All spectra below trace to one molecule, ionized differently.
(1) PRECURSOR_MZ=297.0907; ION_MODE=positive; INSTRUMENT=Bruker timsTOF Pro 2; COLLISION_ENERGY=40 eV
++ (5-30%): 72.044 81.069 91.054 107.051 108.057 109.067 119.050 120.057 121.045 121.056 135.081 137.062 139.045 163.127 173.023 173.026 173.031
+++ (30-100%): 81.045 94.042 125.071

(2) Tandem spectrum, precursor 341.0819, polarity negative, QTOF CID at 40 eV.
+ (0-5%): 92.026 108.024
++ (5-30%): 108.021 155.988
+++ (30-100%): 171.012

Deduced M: 296.0834 from 297.0907 as [M+H]+; 296.0837 from 341.0819 as [M+HCOO]-.
FORMULA	C13H16N2O4S
FRAGMENTS	from the [M+H]+ precursor, 173.026 C7H9O3S+; 125.071 C6H9N2O+; 120.057 C8H8O+; 94.042 C6H6O+; 81.045 C4H5N2+
SMILES	C#CCNC(=O)NCCOc1ccc(S(C)(=O)=O)cc1
